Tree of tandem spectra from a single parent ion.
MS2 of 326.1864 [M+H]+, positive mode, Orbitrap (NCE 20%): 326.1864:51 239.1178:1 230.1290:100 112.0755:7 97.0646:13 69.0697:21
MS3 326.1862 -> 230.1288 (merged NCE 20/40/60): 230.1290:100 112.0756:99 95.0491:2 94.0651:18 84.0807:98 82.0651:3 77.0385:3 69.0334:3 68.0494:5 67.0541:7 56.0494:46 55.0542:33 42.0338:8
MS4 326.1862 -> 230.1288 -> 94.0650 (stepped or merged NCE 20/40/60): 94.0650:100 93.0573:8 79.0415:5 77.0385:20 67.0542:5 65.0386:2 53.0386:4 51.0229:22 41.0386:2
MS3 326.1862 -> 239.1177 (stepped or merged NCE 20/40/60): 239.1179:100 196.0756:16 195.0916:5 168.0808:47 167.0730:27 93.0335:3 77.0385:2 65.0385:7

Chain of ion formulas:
C19H24N3O2+ -(C6H8O)-> C13H16N3O+ -(C7H8N2O)-> C6H8N+
formula	C19H23N3O2
smiles	O=C(C1CCCC1)N1CCC(c2noc(-c3ccccc3)n2)CC1
name	1-CYCLOPENTANECARBONYL-4-(5-PHENYL-1,2,4-OXADIAZOL-3-YL)PIPERIDINE
